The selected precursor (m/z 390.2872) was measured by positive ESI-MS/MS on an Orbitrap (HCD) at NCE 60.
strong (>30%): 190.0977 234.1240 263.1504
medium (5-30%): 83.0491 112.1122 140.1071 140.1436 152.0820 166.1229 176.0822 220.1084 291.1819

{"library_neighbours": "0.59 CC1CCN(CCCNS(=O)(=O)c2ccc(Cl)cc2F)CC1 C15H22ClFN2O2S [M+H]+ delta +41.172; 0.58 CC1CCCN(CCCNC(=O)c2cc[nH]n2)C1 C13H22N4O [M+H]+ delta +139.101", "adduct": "[M+H]+", "candidate_formulas": "C19H40N3O3P (-2.1 ppm), C21H35N5O2 (+2.2 ppm), C21H43NOS2 (+3.4 ppm), C16H36ClN9 (+4.4 ppm); 6 CHNOPSFCl formulas within 5 ppm", "formula": "C21H35N5O2", "smiles": "C1CC(CC(=O)NCCCN2CCC(C)CC2)CCN1c1ccnc(OC)n1", "name": "2-[1-(2-METHOXYPYRIMIDIN-4-YL)PIPERIDIN-4-YL]-N-[3-(4-METHYLPIPERIDIN-1-YL)PROPYL]ACETAMIDE"}
